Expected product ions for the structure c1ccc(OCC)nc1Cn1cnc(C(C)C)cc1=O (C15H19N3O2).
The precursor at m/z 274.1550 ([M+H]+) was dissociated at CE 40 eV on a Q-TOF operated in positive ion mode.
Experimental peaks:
136.0761: 28 <C8H10NO+>
135.0559: 5 <C7H7N2O+>
112.0759: 15
108.0809: 5 <C7H10N+>
108.0449: 20 <C6H6NO+>
93.0701: 10
93.0572: 3 <C6H7N+>
92.0498: 4 <C6H6N+>
91.0542: 10
81.0337: 22
80.0497: 100 <C5H6N+>
77.0389: 10 <C6H5+>
